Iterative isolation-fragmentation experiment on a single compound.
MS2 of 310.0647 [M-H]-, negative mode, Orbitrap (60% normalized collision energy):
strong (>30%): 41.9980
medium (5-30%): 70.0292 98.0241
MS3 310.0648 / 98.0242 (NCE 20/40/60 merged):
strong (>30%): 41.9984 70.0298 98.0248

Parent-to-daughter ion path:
C15H14ClFNO3-, minus C11H10ClFO gives C4H4NO2-
{"formula": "C15H15ClFNO3", "smiles": "CC(O)(CNC(=O)c1c(F)cccc1Cl)Cc1ccco1"}
